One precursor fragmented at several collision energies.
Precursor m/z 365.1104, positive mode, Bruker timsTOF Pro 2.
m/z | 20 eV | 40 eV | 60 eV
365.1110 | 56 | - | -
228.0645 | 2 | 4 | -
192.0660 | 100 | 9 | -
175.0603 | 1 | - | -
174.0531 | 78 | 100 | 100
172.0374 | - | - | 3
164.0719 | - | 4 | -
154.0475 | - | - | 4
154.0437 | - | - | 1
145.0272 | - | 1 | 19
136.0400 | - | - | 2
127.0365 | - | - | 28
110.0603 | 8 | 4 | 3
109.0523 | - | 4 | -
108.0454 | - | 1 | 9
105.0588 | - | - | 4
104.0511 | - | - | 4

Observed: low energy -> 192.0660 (C10H10NO3+) base peak; high energy -> 174.0531 (C8H7F3N+) base peak.
- What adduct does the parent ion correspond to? [M+H]+
- Which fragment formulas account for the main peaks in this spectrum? 192.0660 C10H10NO3+, 174.0531 C8H7F3N+, 145.0272 C9H5O2+
- So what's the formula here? C18H15F3N2O3
- Structure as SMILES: N(C(=O)C1CC(=O)N(c2cccc(C(F)(F)F)c2)C1)c1ccc(O)cc1
